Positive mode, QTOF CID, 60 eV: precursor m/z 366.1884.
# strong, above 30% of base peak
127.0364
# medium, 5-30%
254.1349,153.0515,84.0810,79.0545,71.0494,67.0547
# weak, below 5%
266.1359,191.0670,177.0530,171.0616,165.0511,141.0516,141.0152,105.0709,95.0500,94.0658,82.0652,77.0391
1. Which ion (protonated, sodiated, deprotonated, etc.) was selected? [M+H]+
2. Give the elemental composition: C20H25F2NO3
3. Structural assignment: O=C(O)CC1(CN2C3CCC2CC(O)(Cc2ccc(F)cc2F)C3)CC1
